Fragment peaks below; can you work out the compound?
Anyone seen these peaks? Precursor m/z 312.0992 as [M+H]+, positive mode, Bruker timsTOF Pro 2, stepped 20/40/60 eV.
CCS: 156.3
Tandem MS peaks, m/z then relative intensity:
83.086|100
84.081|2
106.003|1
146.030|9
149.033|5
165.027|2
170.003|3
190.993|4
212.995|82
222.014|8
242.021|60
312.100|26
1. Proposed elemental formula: C11H16F3N3O2S
2. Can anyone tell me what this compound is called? 4-[(2,2-dimethylpyrrolidin-1-yl)sulfonyl]-1-methyl-3-(trifluoromethyl)-1H-pyrazole
3. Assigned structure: Cn1cc(S(=O)(=O)N2CCCC2(C)C)c(C(F)(F)F)n1
